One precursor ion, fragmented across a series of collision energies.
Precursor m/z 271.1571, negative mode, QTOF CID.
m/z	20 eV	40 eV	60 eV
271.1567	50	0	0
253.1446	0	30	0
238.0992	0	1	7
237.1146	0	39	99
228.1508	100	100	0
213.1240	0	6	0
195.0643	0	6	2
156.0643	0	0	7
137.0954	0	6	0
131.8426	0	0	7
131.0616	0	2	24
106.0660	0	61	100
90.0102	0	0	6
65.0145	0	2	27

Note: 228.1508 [C14H18N3-] is the top peak at low CE, replaced by 106.0660 [C7H8N-] once the energy is high.
{"adduct": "[M-H]-", "fragments": "253.1446 C15H17N4-; 237.1146 C14H13N4-; 228.1508 C14H18N3-; 106.0660 C7H8N-", "formula": "C15H20N4O", "smiles": "Cc1ccc(-n2nc(C(C)(C)C)cc2NC(N)=O)cc1"}
